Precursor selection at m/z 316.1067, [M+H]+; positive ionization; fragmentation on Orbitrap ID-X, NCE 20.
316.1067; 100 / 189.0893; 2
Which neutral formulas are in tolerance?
C14H13F4N3O (-0.2 ppm), C12H10FN9O (+0.6 ppm), C13H18ClN3O4 (+2.7 ppm), C9H11F2N9O2 (-3.0 ppm); 27 CHNOPSFCl formulas within 5 ppm
State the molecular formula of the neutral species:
C14H13F4N3O
Rings/DBs:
8
Top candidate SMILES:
FC(F)c1nc(N2CCOC(C(F)F)C2)c2ccccc2n1
